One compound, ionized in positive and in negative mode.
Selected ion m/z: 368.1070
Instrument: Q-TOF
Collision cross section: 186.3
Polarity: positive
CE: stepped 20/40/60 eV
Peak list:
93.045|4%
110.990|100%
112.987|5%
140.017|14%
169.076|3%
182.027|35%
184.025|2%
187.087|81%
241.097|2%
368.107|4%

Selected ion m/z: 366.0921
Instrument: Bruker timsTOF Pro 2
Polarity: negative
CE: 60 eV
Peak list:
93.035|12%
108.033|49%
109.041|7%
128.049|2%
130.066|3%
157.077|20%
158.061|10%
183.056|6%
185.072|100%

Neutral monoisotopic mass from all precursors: 367.0997 from 368.1070 as [M+H]+, 367.0994 from 366.0921 as [M-H]-.
Formula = C19H17N3O3S
Fragments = from the [M+H]+ precursor, 187.087 C11H11N2O+; 182.027 C8H8NO2S+; 140.017 C6H6NOS+; 110.990 C5H3OS+; 93.045 C5H5N2+
Smiles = O=C(CCNC(=O)c1cccs1)Nc1cccnc1Oc1ccccc1
